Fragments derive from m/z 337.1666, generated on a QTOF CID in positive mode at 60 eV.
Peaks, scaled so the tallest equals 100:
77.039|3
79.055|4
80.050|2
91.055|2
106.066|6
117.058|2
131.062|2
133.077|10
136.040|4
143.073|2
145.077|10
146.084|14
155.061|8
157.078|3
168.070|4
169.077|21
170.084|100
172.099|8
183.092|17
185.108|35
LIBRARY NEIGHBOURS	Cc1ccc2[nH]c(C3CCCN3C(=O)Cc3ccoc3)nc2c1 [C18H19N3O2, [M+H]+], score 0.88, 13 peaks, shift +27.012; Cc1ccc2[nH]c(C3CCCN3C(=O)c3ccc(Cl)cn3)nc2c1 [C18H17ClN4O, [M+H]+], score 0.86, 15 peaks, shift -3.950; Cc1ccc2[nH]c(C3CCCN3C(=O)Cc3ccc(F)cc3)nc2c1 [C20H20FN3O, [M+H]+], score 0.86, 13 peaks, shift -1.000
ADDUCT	[M+H]+
FORMULA	C19H20N4O2
FRAGMENTS	185.108 C12H13N2+, 183.092 C12H11N2+, 170.084 C11H10N2+, 169.077 C11H9N2+, 155.061 C10H7N2+, 146.084 C9H10N2+, 145.077 C9H9N2+, 133.077 C8H9N2+
NAME	2-[1-(3-cyclopropyl-1,2-oxazole-5-carbonyl)pyrrolidin-2-yl]-5-methyl-1H-1,3-benzodiazole
SMILES	Cc1ccc2[nH]c(C3CCCN3C(=O)c3cc(C4CC4)no3)nc2c1
